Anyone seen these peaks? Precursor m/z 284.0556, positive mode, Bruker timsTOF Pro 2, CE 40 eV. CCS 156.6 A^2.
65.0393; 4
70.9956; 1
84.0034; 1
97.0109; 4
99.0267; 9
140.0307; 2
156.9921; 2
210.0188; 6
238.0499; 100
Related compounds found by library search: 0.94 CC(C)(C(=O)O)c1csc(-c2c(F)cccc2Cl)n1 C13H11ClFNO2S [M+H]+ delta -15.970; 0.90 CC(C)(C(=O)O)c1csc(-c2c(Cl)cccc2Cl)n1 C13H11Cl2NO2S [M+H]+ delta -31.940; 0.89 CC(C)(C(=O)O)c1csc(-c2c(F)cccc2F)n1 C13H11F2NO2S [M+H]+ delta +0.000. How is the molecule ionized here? [M+H]+. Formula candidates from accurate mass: C13H11F2NO2S (+1.7 ppm), C10H10ClN5O3 (+3.9 ppm), C8H12ClF2N5S (+4.7 ppm), C16H10FNOS (+5.7 ppm), C7H14ClN5O3S (-8.0 ppm); 40 CHNOPSFCl formulas within 10 ppm. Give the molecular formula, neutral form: C13H11F2NO2S. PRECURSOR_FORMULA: C13H12F2NO2S+. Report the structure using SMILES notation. CC(C)(C(=O)O)c1csc(-c2cc(F)ccc2F)n1. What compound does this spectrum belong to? 2-[2-(2,5-difluorophenyl)-1,3-thiazol-4-yl]-2-methylpropanoic acid.
